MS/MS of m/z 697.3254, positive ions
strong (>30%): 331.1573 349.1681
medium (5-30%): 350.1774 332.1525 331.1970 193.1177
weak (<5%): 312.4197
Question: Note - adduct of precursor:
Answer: [2M+H]+
Question: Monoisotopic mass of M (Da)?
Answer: 348.1598
Question: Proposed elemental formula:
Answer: C17H21FN4O3
Question: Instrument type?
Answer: Bruker timsTOF Pro 2
Question: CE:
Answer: 40 eV
Question: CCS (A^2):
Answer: 282.3
